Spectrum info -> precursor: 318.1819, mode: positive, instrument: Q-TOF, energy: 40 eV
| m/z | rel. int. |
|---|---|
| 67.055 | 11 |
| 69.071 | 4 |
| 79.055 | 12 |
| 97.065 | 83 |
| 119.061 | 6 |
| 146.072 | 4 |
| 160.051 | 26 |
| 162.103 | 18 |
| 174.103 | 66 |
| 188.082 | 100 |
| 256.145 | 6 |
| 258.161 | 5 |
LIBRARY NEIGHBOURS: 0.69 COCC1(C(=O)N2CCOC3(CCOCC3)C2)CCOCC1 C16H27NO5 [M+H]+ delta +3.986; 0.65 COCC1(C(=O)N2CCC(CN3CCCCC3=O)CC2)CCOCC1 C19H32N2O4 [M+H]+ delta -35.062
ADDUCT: [M+H]+
NEUTRAL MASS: 317.1739
FORMULA: C17H23N3O3
FRAGMENTS: 188.082 C10H10N3O+, 174.103 C10H12N3+, 97.065 C6H9O+
SMILES: CCn1c(NC(=O)C2(COC)CCOCC2)nc2ccccc21
